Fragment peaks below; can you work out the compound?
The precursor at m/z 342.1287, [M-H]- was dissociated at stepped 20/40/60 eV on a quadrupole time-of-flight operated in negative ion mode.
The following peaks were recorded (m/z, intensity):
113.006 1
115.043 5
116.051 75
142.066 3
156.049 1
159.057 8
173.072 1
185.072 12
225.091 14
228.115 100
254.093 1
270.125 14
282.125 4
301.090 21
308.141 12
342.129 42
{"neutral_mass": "343.1354", "precursor_ion": "C18H20N3O2S-", "fragments": "301.090 C15H15N3O2S-; 270.125 C15H16N3O2-; 228.115 C13H14N3O-; 185.072 C11H9N2O-; 159.057 C9H7N2O-; 116.051 C8H6N-; 115.043 C8H5N-", "formula": "C18H21N3O2S", "rdbe": "10", "groups": "amide, thioether, benzene ring, indole, piperazine", "name": "1-[4-(1H-indole-2-carbonyl)piperazin-1-yl]-2-(prop-2-en-1-ylsulfanyl)ethan-1-one", "smiles": "C=CCSCC(=O)N1CCN(C(=O)c2cc3ccccc3[nH]2)CC1"}
